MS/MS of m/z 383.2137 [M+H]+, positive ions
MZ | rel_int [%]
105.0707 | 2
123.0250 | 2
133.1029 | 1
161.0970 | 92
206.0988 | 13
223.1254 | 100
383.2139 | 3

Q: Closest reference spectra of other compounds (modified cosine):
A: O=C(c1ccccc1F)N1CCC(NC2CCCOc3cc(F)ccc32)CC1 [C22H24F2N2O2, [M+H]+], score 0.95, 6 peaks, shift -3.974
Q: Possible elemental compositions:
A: C23H27FN2O2 (+2.0 ppm), C26H26N2O (+5.0 ppm), C19H36Cl2O3 (+5.9 ppm), C18H25F3N6 (-7.5 ppm); 55 CHNOPSFCl formulas within 10 ppm
Q: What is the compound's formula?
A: C23H27FN2O2
Q: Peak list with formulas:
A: 223.1254 C12H16FN2O+, 206.0988 C12H13FNO+
Q: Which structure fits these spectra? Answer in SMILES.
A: c1cccc(F)c1C(=O)N1CCC(NC2CCCOc3ccc(C)cc32)CC1
Q: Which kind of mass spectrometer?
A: Bruker timsTOF Pro 2
Q: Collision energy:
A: 20 eV
Q: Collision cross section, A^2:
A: 189.9
